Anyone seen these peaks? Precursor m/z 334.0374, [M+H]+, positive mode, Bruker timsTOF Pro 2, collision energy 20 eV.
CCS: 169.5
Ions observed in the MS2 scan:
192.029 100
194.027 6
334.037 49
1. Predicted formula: C16H12FNO2S2
2. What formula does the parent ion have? C16H13FNO2S2+
3. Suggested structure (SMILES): O=S(=O)(Cc1csc(-c2ccccc2F)n1)c1ccccc1
